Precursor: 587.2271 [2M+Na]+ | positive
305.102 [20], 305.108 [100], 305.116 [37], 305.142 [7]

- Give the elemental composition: C11H17F3N2O3
- MS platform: Bruker timsTOF Pro 2
- Energy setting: 20 eV
- Collision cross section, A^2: 211.9
